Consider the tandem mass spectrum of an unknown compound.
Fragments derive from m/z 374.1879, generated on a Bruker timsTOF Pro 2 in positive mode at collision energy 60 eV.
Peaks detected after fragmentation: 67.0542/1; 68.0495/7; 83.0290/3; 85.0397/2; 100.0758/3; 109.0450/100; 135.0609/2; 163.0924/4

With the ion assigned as [M+H]+, the free molecule has mass 374.1879 - 1.0073 = 373.1806.
Mass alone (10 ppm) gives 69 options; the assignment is C20H24FN3O3, error +1.2 ppm, RDBE 10.
With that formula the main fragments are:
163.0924 C11H12F+, loss of C9H13N3O3
109.0450 C7H6F+, loss of C13H19N3O3; fluorobenzyl
100.0758 C5H10NO+, loss of C15H15FN2O2
68.0495 C4H6N+, loss of C16H19FN2O3
Structure: COC1CC(c2nnc(C)o2)N(C(=O)C2(c3cccc(F)c3)CCCC2)C1 (C20H24FN3O3).
